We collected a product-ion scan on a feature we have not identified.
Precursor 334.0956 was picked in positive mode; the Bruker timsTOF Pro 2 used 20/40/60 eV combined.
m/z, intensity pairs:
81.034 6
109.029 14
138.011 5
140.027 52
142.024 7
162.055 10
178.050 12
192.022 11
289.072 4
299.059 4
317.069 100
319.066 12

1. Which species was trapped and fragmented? [M+H]+
2. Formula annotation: C16H16ClN3O3
3. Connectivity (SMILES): c1ccc(Cl)c(N2CCC(NC(=O)c3ccc(CN)o3)C2=O)c1
